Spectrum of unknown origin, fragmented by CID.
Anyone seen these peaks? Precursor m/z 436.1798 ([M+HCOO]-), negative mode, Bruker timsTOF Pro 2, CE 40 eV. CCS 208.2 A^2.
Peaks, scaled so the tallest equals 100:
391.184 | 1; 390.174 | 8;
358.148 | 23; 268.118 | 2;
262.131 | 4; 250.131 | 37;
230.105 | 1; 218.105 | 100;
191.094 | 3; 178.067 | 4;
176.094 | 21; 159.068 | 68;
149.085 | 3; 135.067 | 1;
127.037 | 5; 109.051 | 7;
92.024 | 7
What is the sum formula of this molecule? C19H23F2N5O2. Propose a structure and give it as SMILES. COC1CN(c2ccnc(N)n2)CC1NC(=O)CCCc1cc(F)ccc1F.
